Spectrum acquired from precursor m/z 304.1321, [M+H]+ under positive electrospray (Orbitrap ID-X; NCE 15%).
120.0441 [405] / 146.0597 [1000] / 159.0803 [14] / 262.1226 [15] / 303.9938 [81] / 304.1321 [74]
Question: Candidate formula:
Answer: C20H17NO2
Question: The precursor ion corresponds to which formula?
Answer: C20H18NO2+
Question: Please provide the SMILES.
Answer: COc1ccc2ccccc2c1C=Nc1cccc(C(C)=O)c1
